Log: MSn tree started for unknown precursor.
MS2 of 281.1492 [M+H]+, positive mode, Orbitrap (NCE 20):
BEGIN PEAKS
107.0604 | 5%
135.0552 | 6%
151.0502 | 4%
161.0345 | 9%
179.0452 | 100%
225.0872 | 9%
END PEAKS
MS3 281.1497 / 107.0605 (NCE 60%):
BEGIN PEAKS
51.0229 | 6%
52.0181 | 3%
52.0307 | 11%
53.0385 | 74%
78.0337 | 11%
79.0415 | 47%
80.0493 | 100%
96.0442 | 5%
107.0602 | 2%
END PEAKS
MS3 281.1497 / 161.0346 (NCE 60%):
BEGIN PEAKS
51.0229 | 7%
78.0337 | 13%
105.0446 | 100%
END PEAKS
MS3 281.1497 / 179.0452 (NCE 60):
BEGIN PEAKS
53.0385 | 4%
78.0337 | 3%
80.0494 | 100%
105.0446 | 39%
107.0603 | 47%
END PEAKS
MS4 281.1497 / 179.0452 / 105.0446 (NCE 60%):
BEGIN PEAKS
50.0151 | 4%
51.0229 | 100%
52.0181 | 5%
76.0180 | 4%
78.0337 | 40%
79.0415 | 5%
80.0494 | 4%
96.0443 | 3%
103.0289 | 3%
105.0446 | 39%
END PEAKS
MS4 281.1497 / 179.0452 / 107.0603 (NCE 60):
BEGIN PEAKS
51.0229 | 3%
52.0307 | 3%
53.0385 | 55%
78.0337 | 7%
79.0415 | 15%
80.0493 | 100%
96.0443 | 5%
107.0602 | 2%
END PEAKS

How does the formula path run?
C14H21N2O4+, minus C8H14O4 gives C6H7N2+
C14H21N2O4+, minus C6H16O2 gives C8H5N2O2+
C14H21N2O4+, minus C6H14O gives C8H7N2O3+, minus C2H2O3 gives C6H5N2+
C14H21N2O4+, minus C6H14O gives C8H7N2O3+, minus C2O3 gives C6H7N2+
Formula: C14H20N2O4
Smiles: CCOC(=O)C(NC(=O)OC(C)(C)C)c1ccncc1
